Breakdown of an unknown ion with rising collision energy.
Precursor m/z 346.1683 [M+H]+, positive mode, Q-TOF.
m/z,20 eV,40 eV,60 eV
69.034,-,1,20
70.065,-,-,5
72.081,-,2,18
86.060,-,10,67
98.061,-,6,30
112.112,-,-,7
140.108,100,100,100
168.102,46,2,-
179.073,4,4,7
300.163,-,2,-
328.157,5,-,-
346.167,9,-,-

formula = C17H20FN5O2
smiles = CC(C)C(C(=O)Nc1nc(-c2ccccc2F)n[nH]1)N1CCCC1=O
name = N-[3-(2-fluorophenyl)-1H-1,2,4-triazol-5-yl]-3-methyl-2-(2-oxopyrrolidin-1-yl)butanamide
